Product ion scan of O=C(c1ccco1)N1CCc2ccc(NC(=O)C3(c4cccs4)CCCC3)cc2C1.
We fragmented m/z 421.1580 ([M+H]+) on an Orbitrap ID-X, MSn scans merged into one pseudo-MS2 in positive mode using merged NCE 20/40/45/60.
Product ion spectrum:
strong (>30%): 91.0541 [C7H7+] 95.0126 [C5H3O2+] 97.0105 [C5H5S+] 151.0575 [C9H11S+] 269.0920 [C15H13N2O3+] 421.1578 [C24H25N2O3S+]
medium (5-30%): 44.9793 53.0385 [C4H5+] 65.0384 [C5H5+] 67.0540 [C5H7+] 69.0697 [C5H9+] 85.0104 [C4H5S+] 119.0853 [C9H11+] 153.0730 [C9H13S+] 243.1127 [C14H15N2O2+]
weak (<5%): 67.0177 [C4H3O+] 77.0384 [C6H5+] 79.0541 [C6H7+] 120.0806 [C8H10N+] 201.0658 [C11H9N2O2+]
